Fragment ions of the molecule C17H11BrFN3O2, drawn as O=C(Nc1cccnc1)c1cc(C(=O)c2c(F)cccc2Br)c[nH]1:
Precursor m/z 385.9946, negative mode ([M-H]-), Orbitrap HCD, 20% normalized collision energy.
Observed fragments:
      Mass   height %        ion
   78.9188          2        Br-
  245.9555          4 C11H5BrNO-
  306.0675          9 C17H9FN3O2-
  365.9871          8 C17H9BrN3O2-
  385.9930        100 C17H10BrFN3O2-
